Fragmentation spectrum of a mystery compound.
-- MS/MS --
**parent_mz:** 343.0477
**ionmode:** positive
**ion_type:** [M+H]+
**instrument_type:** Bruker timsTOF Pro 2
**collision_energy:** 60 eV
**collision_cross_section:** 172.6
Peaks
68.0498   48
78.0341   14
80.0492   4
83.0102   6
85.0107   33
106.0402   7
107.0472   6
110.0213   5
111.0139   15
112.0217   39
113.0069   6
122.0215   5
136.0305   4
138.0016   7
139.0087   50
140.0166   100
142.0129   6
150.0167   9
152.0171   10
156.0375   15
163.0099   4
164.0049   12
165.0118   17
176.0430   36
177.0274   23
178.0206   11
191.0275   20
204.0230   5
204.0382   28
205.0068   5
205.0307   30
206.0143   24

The [M+H]+ assignment implies a neutral mass of 343.0477 - 1.0073 = 342.0404 Da.
Elemental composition C13H9F3N4O2S (+1.7 ppm, RDBE 10), picked from 129 formulas within 10 ppm.
Explaining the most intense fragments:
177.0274 C6H4F3N2O+, loss of C7H6N2OS
165.0118 C7H5N2OS+, loss of C6H5F3N2O
83.0102 C2H2F3+, loss of C11H8N4O2S
Bond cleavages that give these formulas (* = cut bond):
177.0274 *c1cnc(OCC(F)(F)F)cn1
165.0118 *c1nc2scc(C)c2c(=O)[nH]1
83.0102 *CC(F)(F)F
Note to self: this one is c1(C)csc2nc(-c3cnc(OCC(F)(F)F)cn3)[nH]c(=O)c12, C13H9F3N4O2S.
